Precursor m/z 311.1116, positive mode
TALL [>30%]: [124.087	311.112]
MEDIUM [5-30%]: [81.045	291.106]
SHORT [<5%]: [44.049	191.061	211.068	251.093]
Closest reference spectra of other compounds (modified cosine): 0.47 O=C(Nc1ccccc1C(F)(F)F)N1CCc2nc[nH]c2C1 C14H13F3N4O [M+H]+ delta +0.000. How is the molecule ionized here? [M+H]+. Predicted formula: C14H13F3N4O. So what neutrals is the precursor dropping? FH (hydrogen fluoride) to 291.106. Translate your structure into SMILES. O=C(Nc1ccccc1C(F)(F)F)N1CCn2cncc2C1. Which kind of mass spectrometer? Orbitrap ID-X. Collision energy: NCE 20.
